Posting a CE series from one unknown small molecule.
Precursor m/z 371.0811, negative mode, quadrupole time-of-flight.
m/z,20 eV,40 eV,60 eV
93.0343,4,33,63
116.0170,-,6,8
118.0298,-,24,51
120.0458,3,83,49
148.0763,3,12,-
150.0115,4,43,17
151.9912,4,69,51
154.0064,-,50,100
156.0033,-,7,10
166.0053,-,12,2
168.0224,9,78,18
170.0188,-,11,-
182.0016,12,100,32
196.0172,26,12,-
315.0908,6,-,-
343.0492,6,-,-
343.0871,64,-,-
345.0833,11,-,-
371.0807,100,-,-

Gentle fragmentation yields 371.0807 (C19H16ClN2O4-) as the main ion, while stronger fragmentation makes 154.0064 (C7H5ClNO-) the main ion.
{"adduct": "[M-H]-", "fragments": "343.0871 C18H16ClN2O3-, 196.0172 C9H7ClNO2-, 182.0016 C8H5ClNO2-, 168.0224 C8H7ClNO-, 166.0053 C8H5ClNO-, 154.0064 C7H5ClNO-, 151.9912 C7H3ClNO-, 150.0115 C8H5ClN-", "formula": "C19H17ClN2O4", "smiles": "O=C(CN1C(=O)COc2ccc(Cl)cc21)NC1CCOc2ccccc21", "name": "2-(6-chloro-3-oxo-3,4-dihydro-2H-1,4-benzoxazin-4-yl)-N-(3,4-dihydro-2H-1-benzopyran-4-yl)acetamide"}
